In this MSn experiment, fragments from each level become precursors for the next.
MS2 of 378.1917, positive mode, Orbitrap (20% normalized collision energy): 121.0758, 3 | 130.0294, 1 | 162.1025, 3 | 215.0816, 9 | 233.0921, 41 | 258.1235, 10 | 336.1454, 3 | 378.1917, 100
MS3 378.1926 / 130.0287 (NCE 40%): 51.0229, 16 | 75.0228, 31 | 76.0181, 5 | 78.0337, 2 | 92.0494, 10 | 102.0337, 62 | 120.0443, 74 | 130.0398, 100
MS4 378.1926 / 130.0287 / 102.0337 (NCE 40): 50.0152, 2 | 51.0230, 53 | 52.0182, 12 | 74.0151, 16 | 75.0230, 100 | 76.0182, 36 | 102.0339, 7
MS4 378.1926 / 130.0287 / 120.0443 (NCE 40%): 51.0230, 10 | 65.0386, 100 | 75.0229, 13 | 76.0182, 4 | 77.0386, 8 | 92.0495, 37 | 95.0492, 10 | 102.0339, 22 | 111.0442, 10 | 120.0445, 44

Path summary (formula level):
C21H24N5O2+, minus C13H20N4O gives C8H4NO+, minus CO gives C7H4N+
{"adduct": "[M+H]+", "formula": "C21H23N5O2", "smiles": "CC(C)n1nc(C(=O)N2CCN(c3ccccn3)CC2)c2ccccc2c1=O"}
